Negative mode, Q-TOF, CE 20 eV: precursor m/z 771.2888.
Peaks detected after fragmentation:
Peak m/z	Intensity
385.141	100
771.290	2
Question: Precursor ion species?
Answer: [2M-H]-
Question: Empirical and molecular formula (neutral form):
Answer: C20H22N2O6
Question: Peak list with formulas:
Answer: 385.141 C20H21N2O6-
